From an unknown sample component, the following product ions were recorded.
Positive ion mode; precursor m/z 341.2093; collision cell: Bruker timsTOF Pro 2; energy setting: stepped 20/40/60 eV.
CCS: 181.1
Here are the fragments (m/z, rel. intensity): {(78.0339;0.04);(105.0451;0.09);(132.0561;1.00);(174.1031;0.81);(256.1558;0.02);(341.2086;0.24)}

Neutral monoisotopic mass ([M+H]+): 341.2093 - 1.0073 = 340.2020 Da
formula_candidates=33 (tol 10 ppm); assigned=C18H24N6O; error=+2.5 ppm; rdbe=10
Going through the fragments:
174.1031 C10H12N3+, loss of C8H13N3O
132.0561 C7H6N3+, loss of C11H19N3O
105.0451 C6H5N2+, loss of C12H20N4O
78.0339 C5H4N+, loss of C13H21N5O
Likely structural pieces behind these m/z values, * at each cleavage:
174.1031 *Cc1cnc2c(cnn2C(C)C)c1
132.0561 *Cc1cnc2c(cnn2*)c1
With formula C18H24N6O, the structure that explains the spectrum is n1(C(C)C)ncc2cc(CNC3CCOC3c3nccn3C)cnc21.
